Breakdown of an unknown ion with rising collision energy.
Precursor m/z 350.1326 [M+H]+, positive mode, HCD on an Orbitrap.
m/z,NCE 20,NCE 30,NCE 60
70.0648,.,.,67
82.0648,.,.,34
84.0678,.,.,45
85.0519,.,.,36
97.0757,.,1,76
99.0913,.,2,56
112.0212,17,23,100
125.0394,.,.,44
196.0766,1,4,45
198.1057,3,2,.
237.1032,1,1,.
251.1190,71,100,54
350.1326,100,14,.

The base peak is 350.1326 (C17H21FN3O2S+) when the collision energy is low and 112.0212 (C5H6NS+) when it is high.
Fragments	251.1190 C13H16FN2O2+; 196.0766 C10H11FNO2+; 125.0394 C7H6FO+; 112.0212 C5H6NS+; 99.0913 C5H11N2+; 97.0757 C5H9N2+; 85.0519 C4H7NO+; 84.0678 C4H8N2+
Formula	C17H20FN3O2S
Smiles	Cc1csc(CN2CCN(C(=O)COc3ccccc3F)CC2)n1
